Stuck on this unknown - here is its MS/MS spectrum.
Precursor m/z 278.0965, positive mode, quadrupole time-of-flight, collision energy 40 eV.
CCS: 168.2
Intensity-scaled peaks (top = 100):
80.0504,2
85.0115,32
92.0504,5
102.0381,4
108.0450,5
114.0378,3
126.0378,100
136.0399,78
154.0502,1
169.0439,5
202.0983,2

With [M+H]+ as the ion type, we get M = 278.0965 - 1.0073 = 277.0892.
Only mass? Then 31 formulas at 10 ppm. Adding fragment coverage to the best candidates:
C10H16FN3O3S -1.5 ppm, 98%
C13H15N3O2S +2.6 ppm, 99%
C11H20NO3PS -3.3 ppm, 96%
C10H19N3O2S2 -9.5 ppm, 65%
Parsimony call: C13H15N3O2S (+2.6 ppm, RDBE 8) beats C10H16FN3O3S, which covers the fragments equally but needs more heteroatom kinds.
Peak-by-peak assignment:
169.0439 C7H9N2OS+, loss of C6H7NO
136.0399 C7H6NO2+, loss of C6H10N2S
126.0378 C6H8NS+, loss of C7H8N2O2
108.0450 C6H6NO+, loss of C7H10N2OS
92.0504 C6H6N+, loss of C7H10N2O2S
Cleavage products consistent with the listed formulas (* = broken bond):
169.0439 *C(=O)NCc1sc(C)nc1C
136.0399 *C(=O)c1cncc(C)c1O
126.0378 *Cc1sc(C)nc1C
108.0450 *c1cncc(C)c1O
Hence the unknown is Cc1nc(C)c(CNC(=O)c2cncc(C)c2O)s1, corresponding to C13H15N3O2S.
